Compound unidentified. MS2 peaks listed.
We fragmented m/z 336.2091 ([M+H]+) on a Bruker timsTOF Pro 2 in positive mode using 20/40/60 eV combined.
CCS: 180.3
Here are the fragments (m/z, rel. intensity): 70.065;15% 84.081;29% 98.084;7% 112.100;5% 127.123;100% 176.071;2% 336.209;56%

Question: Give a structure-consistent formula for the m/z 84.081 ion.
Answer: C5H10N+
Question: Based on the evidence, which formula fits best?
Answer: C18H26FN3O2
Question: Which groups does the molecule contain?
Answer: amide, tertiary amine, benzene ring, piperazine, morpholine, aryl fluoride
Question: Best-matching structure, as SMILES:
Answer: CC(C(=O)N1CCOC(c2cccc(F)c2)C1)N1CCN(C)CC1
Question: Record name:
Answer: 1-[2-(3-fluorophenyl)morpholin-4-yl]-2-(4-methylpiperazin-1-yl)propan-1-one
